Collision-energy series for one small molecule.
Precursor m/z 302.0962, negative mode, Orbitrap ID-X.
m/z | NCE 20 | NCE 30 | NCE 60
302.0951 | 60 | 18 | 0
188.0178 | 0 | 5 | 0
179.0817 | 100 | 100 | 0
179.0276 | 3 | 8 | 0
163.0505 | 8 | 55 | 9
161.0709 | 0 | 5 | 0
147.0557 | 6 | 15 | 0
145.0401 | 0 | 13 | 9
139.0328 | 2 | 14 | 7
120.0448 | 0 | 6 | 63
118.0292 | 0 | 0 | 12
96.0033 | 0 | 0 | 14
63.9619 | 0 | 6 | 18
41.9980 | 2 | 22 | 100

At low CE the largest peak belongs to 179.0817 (C9H11N2O2-); by high CE, 41.9980 (CNO-) is largest.
1. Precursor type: [M-H]-
2. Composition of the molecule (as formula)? C15H17N3O2S
3. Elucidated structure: COc1ccccc1NCC(=O)NN=Cc1sccc1C
